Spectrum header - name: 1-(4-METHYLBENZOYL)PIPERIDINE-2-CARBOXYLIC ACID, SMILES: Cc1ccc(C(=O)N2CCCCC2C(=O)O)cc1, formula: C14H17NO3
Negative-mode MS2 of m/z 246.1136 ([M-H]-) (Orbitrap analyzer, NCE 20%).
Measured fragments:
91.055 | 34 <C7H7->; 110.061 | 63 <C6H8NO->; 198.092 | 33 <C13H12NO->; 200.107 | 378 <C13H14NO->;
202.123 | 312 <C13H16NO->; 232.097 | 38 <C13H14NO3->; 246.113 | 999 <C14H16NO3->
